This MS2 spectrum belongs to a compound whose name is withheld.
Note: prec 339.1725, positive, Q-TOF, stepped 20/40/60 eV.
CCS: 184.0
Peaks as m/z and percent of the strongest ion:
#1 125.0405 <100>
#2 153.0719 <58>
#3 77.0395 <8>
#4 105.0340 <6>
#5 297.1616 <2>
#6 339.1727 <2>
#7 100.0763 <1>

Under [M+H]+, neutral M equals 339.1725 - 1.0073 = 338.1652 Da.
formula_candidates=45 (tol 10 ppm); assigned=C17H23FN2O4; error=+3.1 ppm; rdbe=7
Formulas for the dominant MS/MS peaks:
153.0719 C9H10FO+, loss of C8H14N2O3
125.0405 C7H6FO+, loss of C10H18N2O3
105.0340 C7H5O+, loss of C10H19FN2O3
Fragment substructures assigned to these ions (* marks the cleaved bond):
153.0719 *Cc1ccc(OCC)c(F)c1
Correct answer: CCOc1ccc(CNC(=O)C2(O)CCCN(C(C)=O)C2)cc1F with formula C17H23FN2O4
